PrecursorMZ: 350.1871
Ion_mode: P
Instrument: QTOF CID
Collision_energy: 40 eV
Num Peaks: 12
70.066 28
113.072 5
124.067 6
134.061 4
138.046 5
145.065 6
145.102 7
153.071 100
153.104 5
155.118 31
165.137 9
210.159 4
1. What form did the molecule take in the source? [M+H]+
2. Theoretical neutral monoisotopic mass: 349.1802
3. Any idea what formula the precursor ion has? C18H25FN3O3+
4. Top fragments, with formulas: 155.118 C8H15N2O+, 153.071 C9H10FO+, 124.067 C8H9F+, 113.072 C5H9N2O+, 70.066 C4H8N+
5. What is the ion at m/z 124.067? C8H9F+
6. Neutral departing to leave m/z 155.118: C10H10FNO2
7. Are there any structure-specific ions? 70.066 = pyrrolinium (proline/pyrrolidine immonium)
8. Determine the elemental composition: C18H24FN3O3
9. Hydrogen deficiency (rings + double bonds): 8
10. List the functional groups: amide, methoxy, urea, benzene ring, pyrrolidine, aryl fluoride
11. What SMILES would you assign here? c1(OC)cccc(F)c1C(C)NC(=O)N1CCCC1C(=O)NC1CC1
